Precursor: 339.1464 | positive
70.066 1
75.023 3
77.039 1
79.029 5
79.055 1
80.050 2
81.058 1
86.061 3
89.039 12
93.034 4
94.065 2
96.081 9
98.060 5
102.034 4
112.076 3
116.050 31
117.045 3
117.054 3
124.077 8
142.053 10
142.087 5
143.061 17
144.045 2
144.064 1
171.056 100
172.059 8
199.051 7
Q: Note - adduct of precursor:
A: [M+H]+
Q: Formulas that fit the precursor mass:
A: C14H26O7S (-2.4 ppm), C10H20ClFN8O2 (+2.8 ppm), C18H18N4O3 (+3.6 ppm), C13H24F2N4S2 (-5.7 ppm), C14H22F3N2O2P (+6.0 ppm); 51 CHNOPSFCl formulas within 10 ppm
Q: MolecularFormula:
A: C18H18N4O3
Q: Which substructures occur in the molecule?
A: amide; lactam; benzene ring
Q: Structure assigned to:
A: 1-{1-[3-(pyrazin-2-yloxy)benzoyl]azetidin-3-yl}pyrrolidin-2-one
Q: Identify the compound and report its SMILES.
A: O=C(c1cccc(Oc2cnccn2)c1)N1CC(N2CCCC2=O)C1
Q: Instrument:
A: Bruker timsTOF Pro 2
Q: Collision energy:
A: 60 eV
Q: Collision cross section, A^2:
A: 183.3
